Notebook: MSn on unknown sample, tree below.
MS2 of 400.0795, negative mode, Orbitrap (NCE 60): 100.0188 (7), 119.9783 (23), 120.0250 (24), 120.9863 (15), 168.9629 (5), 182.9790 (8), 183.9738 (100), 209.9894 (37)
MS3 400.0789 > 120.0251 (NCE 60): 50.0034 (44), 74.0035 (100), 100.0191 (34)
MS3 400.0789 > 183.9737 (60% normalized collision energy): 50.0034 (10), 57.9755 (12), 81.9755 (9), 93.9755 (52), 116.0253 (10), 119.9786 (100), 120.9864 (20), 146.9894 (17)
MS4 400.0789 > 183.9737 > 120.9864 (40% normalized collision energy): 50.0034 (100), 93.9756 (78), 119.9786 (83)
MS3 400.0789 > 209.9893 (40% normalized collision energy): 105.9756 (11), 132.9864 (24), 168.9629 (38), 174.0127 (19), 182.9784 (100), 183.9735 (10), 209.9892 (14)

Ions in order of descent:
C19H16ClFN5S- -(C12H13ClN4S)-> C7H3FN-
C19H16ClFN5S- -(C13H13FN2)-> C6H3ClN3S-
C19H16ClFN5S- -(C11H11FN2)-> C8H5ClN3S-
Adduct	[M-H]-
Formula	C19H17ClFN5S
Class	Organoheterocyclic compounds > Piperidines > Benzylpiperidines
Smiles	N#Cc1cc(CN2CCC(Nc3ncnc4sc(Cl)cc34)CC2)ccc1F
